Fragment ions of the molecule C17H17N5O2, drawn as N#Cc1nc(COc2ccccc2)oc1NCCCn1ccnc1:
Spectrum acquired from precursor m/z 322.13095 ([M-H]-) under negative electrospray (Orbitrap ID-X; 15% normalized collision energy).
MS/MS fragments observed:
{67.02953 <100> "C3H3N2-"; 93.03392 <83> "C6H5O-"; 133.02757 <6> "C6H3N3O-"; 134.03517 <5> "C6H4N3O-"; 160.05077 <26> "C8H6N3O-"; 201.07707 <4> "C10H9N4O-"; 228.08806 <80> "C11H10N5O-"; 295.11905 <50> "C16H15N4O2-"; 322.12915 <7> "C17H16N5O2-"}
